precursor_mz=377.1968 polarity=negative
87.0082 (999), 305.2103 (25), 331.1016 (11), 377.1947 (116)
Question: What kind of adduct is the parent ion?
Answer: [M-H]-
Question: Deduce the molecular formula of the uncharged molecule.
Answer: C21H30O6
Question: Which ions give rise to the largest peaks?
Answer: 87.0082 C3H3O3-
Question: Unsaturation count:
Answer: 7
Question: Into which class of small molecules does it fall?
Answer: Organoheterocyclic compounds / Naphthopyrans
Question: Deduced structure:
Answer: C1C(CC)OC2(OC(=O)C(C)(O)OC2=O)C2(C)C1C(C)=CC1CCCCC12
Question: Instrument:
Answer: Orbitrap ID-X
Question: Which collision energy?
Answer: 15% (normalized)
